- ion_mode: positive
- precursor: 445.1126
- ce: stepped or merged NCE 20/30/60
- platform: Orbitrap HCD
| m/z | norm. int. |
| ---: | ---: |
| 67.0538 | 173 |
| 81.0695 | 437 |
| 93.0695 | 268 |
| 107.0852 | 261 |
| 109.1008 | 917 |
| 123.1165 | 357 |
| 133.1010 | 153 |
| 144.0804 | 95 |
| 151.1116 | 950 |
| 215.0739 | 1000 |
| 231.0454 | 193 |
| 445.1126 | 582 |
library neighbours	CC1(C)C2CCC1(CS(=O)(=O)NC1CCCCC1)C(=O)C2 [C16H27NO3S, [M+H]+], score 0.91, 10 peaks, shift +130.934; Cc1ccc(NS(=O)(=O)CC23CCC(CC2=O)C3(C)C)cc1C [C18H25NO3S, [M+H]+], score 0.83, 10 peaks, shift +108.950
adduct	[M+H]+
formula	C20H26Cl2N2O3S
fragments	215.0739 C10H15O3S+; 151.1116 C10H15O+; 109.1008 C8H13+
groups	ketone, aniline nitrogen, sulfonamide, benzene ring, piperazine, aryl chloride
smiles	CC1(C)C2CCC1(CS(=O)(=O)N1CCN(c3cc(Cl)ccc3Cl)CC1)C(=O)C2
